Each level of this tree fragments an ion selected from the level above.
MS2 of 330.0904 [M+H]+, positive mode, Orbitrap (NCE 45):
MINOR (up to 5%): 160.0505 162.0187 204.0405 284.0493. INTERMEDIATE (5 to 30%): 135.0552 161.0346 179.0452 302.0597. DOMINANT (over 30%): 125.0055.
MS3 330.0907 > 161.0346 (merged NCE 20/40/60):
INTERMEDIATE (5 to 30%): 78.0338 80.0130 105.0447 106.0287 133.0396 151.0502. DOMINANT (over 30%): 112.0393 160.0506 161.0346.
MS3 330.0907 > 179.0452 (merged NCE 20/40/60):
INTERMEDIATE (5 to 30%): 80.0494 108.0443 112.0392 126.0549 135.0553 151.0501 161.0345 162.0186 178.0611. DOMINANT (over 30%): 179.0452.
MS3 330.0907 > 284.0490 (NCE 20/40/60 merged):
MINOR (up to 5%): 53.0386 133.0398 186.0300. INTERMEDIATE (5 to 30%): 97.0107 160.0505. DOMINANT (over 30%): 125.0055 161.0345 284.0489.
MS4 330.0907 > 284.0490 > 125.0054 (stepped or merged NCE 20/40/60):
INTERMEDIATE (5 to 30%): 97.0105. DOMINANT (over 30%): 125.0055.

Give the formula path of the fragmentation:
C16H16N3O3S+ -(C8H11NOS)-> C8H5N2O2+
C16H16N3O3S+ -(C2H6O)-> C14H10N3O2S+ -(C8H5N3O)-> C6H5OS+
formula: C16H15N3O3S
smiles: CCOC(=O)c1cnn2ccc(NC(=O)c3cc(C)cs3)cc12
